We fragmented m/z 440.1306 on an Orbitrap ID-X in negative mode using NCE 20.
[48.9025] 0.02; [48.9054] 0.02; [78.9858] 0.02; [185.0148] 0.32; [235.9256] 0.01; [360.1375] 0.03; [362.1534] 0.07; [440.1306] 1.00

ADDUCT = [M-H]-
NEUTRAL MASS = 441.1392
CANDIDATE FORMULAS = C13H25F5N5O2PS (-1.8 ppm), C19H27N3O5S2 (-3.0 ppm), C21H22F3NO6 (-4.6 ppm); 113 CHNOPSFCl formulas within 5 ppm
FORMULA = C19H27N3O5S2
CLASS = Sulfanilides
SMILES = CN(CCOc1ccc(NS(C)(=O)=O)cc1)CCc1ccc(NS(C)(=O)=O)cc1
NAME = Dofetilide
